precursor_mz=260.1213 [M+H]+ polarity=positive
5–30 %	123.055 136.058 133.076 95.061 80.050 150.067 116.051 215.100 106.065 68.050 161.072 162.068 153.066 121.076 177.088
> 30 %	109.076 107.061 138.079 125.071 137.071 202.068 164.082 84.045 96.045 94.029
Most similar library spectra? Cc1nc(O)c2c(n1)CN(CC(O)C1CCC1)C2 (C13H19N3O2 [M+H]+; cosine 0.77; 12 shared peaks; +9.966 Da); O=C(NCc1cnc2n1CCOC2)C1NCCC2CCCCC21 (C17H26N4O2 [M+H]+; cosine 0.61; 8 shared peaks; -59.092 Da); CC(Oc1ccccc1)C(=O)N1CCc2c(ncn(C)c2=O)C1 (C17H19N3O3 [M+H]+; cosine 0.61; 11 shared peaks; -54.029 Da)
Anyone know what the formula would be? C11H15F2N3O2
Fragment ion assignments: 138.079 C7H10N2O+, 109.076 C6H9N2+, 107.061 C6H7N2+
What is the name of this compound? 6-(3,3-difluoro-2-hydroxy-2-methylpropyl)-2-methyl-5H,6H,7H-pyrrolo[3,4-d]pyrimidin-4-ol
Which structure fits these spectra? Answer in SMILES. Cc1nc(O)c2c(n1)CN(CC(C)(O)C(F)F)C2
Instrument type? Bruker timsTOF Pro 2
CE: 40 eV
Collision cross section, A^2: 157.1
